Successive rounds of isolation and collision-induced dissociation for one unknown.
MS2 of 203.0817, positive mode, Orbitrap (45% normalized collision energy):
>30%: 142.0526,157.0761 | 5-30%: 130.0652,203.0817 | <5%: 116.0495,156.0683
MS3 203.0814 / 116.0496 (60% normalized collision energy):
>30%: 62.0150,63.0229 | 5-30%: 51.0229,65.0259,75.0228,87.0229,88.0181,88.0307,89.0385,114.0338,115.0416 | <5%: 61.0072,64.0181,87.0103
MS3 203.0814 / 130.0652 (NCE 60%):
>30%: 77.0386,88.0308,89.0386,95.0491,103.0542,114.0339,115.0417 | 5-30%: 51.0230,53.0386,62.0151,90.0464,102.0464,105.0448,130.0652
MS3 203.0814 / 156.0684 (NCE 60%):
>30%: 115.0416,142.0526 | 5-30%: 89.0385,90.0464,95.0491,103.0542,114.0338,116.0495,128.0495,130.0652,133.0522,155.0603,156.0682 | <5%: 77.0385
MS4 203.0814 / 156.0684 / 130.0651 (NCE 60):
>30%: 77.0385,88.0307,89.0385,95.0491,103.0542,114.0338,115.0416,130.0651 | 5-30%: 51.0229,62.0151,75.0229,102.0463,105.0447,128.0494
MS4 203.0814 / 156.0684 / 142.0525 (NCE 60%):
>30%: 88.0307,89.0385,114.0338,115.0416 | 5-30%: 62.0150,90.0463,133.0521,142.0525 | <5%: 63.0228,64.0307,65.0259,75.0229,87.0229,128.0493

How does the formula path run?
C11H11N2O2+, minus CH3O2 gives C10H8N2+, minus CN gives C9H8N+
C11H11N2O2+, minus CH3O2 gives C10H8N2+, minus CH2 gives C9H6N2+
ADDUCT	[M+H]+
FORMULA	C11H10N2O2
SMILES	C(=O)(O)c1nc(-c2ccccc2)cn1C
NAME	1-methyl-4-phenyl-1H-Imidazole-2-carboxylic acid
